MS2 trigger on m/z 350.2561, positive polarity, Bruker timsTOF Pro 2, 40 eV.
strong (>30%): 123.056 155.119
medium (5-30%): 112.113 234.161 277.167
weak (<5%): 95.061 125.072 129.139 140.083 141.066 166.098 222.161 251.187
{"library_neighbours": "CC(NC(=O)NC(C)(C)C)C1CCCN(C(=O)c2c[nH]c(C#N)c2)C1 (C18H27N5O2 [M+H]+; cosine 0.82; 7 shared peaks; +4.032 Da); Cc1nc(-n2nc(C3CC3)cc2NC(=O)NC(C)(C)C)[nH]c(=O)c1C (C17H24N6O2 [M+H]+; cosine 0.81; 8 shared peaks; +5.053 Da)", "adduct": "[M+H]+", "formula": "C18H31N5O2", "fragments": "155.119 C8H15N2O+; 123.056 C6H7N2O+; 112.113 C7H14N+", "smiles": "C1CCN(C(=O)c2c[nH]c(CC)n2)CC1C(C)NC(=O)NC(C)(C)C"}
